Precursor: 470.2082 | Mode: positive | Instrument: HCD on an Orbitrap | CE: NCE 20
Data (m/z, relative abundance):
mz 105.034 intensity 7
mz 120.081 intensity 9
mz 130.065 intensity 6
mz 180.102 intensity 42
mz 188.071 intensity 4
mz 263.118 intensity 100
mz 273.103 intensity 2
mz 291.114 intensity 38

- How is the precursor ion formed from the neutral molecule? [M+H]+
- Uncharged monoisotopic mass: 469.2002
- Which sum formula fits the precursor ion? C28H28N3O4+
- Main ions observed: 291.114 C18H15N2O2+; 263.118 C17H15N2O+; 180.102 C10H14NO2+
- Looking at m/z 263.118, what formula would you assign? C17H15N2O+
- Neutral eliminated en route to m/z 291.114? C10H13NO2
- Diagnostic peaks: 130.065 = indolylmethyl (quinolinium), 120.081 = phenylalanine immonium, 105.034 = benzoyl
- Which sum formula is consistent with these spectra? C28H27N3O4
- What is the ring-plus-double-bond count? 17
- Detected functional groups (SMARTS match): ester, amide, methoxy, benzene ring, indole
- Which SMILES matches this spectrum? COC(=O)C(Cc1ccccc1)NC(=O)C(Cc1c[nH]c2ccccc12)NC(=O)c1ccccc1
